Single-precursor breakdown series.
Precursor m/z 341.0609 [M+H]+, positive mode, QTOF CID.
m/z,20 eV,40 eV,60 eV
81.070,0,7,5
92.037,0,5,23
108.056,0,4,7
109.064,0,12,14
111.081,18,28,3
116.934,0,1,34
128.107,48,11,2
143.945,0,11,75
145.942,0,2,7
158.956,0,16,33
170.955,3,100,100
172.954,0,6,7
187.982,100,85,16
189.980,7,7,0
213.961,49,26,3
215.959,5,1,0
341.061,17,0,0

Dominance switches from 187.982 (C5H7BrN3+) to 170.955 (C5H4BrN2+) across the collision energy range.
1. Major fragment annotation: 213.961 C6H5BrN3O+, 187.982 C5H7BrN3+, 170.955 C5H4BrN2+, 158.956 C4H4BrN2+, 128.107 C7H14NO+, 111.081 C7H11O+, 109.064 C7H9O+, 92.037 C5H4N2+
2. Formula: C13H17BrN4O2
3. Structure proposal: O=C(NCc1ncc(Br)cn1)NC1CC12CCOCC2
4. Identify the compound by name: 1-[(5-bromopyrimidin-2-yl)methyl]-3-{6-oxaspiro[2.5]octan-1-yl}urea
